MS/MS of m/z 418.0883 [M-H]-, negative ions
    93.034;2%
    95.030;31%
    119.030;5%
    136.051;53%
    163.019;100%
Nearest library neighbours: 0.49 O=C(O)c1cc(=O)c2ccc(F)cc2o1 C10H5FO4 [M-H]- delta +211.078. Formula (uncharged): C19H18FN3O5S. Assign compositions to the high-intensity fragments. 136.051 C6H6N3O-; 119.030 C8H4F-. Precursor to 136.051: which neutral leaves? C13H11FO4S. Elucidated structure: o1c(C(=O)Nc2c(C)nn(C3CCS(=O)(=O)C3)c2C)cc(=O)c2ccc(F)cc12. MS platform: Orbitrap ID-X. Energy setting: NCE 60%.
